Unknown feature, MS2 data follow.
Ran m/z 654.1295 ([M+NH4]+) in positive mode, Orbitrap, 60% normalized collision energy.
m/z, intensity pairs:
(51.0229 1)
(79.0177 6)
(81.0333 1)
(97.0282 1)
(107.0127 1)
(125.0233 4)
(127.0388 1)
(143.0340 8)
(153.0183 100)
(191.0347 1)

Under [M+NH4]+, neutral M equals 654.1295 - 18.0338 = 636.0957 Da.
Neutral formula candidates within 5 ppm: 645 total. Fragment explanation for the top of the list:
C19H28N2O20S +0.1 ppm, 100%
C40H16N2O7 -0.1 ppm, 100%
C32H17F5N2O7 +0.1 ppm, 100%
C27H24O18 -0.9 ppm, 100%
Rather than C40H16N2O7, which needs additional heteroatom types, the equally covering C27H24O18 is selected (-0.9 ppm, RDBE 16).
How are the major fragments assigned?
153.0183 C7H5O4+, loss of C20H23NO14
143.0340 C6H7O4+, loss of C21H21NO14
125.0233 C6H5O3+, loss of C21H23NO15
79.0177 C5H3O+, loss of C22H25NO17
The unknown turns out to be 1,2,6-Trigalloylglucose; its formula is C27H24O18 and its SMILES is O=C(OCC1OC(OC(=O)c2cc(O)c(O)c(O)c2)C(OC(=O)c2cc(O)c(O)c(O)c2)C(O)C1O)c1cc(O)c(O)c(O)c1.
Natural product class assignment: Shikimates and Phenylpropanoids / Phenolic acids (C6-C1) / Gallotannins
Organisms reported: Punica granatum, Juglans mandshurica, Oenothera laciniata and others
